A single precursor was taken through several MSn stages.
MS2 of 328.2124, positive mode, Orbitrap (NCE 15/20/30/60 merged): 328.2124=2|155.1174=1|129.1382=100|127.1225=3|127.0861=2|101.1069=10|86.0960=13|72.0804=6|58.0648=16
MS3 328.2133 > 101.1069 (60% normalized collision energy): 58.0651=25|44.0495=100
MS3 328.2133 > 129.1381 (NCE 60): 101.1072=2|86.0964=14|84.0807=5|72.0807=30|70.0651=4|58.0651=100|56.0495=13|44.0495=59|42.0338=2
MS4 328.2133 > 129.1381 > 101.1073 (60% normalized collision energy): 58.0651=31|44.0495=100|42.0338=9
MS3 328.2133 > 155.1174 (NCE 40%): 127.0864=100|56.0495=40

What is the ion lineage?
C18H26N5O+ -(C13H13N3O)-> C5H13N2+
C18H26N5O+ -(C11H9N3O)-> C7H17N2+ -(C2H4)-> C5H13N2+
C18H26N5O+ -(C10H11N3)-> C8H15N2O+
Adduct	[M+H]+
Formula	C18H25N5O
Smiles	CCN1CCCN(C(=O)Nc2cnn(Cc3ccccc3)c2)CC1
